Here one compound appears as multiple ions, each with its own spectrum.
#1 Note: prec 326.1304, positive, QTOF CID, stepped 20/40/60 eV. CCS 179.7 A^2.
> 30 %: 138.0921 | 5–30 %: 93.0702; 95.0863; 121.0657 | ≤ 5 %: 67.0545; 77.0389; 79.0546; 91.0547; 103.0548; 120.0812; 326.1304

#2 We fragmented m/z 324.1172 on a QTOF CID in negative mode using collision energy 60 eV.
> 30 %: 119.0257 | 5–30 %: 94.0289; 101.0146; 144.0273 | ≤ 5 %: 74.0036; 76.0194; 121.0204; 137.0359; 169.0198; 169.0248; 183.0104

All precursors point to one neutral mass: 325.1231 from 326.1304 as [M+H]+, 325.1245 from 324.1172 as [M-H]-.
Formula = C15H17F2N3O3
Fragments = from the [M-H]- precursor, 144.0273 C6H4F2NO-; 101.0146 C6HN2-; 94.0289 C5H4NO-
Smiles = O=C1CC2(NC(=O)c3ccc(OC(F)F)nc3)CCCCC2N1
